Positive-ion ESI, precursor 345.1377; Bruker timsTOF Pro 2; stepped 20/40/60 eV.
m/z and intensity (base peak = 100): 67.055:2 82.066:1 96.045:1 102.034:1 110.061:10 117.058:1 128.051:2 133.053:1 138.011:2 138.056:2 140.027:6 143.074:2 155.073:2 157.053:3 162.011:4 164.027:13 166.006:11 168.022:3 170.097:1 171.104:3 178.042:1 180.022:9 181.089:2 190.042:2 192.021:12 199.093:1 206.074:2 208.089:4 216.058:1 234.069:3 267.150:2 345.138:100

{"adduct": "[M+H]+", "formula": "C19H21ClN2O2", "rdbe": "10", "smiles": "Cc1noc(C)c1CC(=O)N1CC2(CCCC2)c2cccc(Cl)c21"}
